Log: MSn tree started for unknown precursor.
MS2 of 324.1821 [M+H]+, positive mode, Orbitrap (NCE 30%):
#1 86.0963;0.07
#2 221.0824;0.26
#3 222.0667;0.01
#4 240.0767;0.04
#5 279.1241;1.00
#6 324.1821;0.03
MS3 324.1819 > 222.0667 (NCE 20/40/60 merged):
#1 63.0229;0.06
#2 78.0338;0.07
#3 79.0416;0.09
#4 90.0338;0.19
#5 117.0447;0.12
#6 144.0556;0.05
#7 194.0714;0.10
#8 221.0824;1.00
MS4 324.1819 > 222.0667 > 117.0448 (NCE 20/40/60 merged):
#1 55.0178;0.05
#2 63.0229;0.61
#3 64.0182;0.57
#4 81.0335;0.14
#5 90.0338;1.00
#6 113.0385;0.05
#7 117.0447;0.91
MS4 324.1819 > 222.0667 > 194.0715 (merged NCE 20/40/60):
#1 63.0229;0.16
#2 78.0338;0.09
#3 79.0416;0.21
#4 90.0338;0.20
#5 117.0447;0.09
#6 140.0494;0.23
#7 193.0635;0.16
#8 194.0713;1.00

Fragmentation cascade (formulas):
C18H22N5O+ -(C5H14N2)-> C13H8N3O+ -(C6H3NO)-> C7H5N2+
C18H22N5O+ -(C5H14N2)-> C13H8N3O+ -(CO)-> C12H8N3+
{"formula": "C18H21N5O", "smiles": "CC(CN(C)C)NC(=O)c1cccc2[nH]c(-c3ccncc3)nc12"}
